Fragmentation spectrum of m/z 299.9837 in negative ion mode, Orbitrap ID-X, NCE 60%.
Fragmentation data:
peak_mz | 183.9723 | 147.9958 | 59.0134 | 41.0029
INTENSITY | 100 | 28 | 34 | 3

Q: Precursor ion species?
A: [M-H]-
Q: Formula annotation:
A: C12H9Cl2NO4
Q: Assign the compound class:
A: Organoheterocyclic compounds > Indoles and derivatives > Indolecarboxylic acids and derivatives
Q: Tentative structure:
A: O=C(O)CCc1c(C(=O)O)[nH]c2cc(Cl)cc(Cl)c12
